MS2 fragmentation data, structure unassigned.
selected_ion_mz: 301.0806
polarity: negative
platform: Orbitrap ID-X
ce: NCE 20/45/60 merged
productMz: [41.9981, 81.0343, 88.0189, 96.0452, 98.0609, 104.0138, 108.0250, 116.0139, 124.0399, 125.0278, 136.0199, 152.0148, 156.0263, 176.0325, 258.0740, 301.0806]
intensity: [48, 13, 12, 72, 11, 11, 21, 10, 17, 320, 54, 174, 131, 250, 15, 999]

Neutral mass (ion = [M-H]-): 301.0806 + 1.0073 = 302.0879 Da.
27 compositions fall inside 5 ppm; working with C13H13F3N2O3 (+0.2 ppm; RDBE 7).
Subformula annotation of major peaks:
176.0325 C7H5F3NO-, loss of C6H7NO2
156.0263 C7H4F2NO-, loss of C6H8FNO2
152.0148 C7H3FNO2-, loss of C6H9F2NO
136.0199 C7H3FNO-, loss of C6H9F2NO2
125.0278 C6H4FNO-, loss of C7H8F2NO2
96.0452 C5H6NO-, loss of C8H6F3NO2
41.9981 CNO-, loss of C12H12F3NO2; cyanate
Rough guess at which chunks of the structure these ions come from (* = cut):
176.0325 *Nc1ccc(OC(F)F)c(F)c1
152.0148 *Oc1ccc(NC(*)=O)cc1F
136.0199 *C(=O)Nc1ccc(*)c(F)c1
125.0278 *Nc1ccc(O*)c(F)c1
Our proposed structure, O=C1CCCC(C(=O)Nc2ccc(OC(F)F)c(F)c2)N1, matches the formula C13H13F3N2O3.
